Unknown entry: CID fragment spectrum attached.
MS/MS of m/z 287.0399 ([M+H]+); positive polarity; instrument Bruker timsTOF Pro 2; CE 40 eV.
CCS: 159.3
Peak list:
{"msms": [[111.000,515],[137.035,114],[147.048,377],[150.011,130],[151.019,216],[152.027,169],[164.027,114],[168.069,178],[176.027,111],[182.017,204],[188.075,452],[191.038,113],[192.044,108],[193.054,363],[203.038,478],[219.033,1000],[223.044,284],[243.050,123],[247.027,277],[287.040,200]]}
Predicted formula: C12H9ClF2N2O2
SMILES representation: Cc1nn(-c2cccc(Cl)c2)c(C(F)F)c1C(=O)O
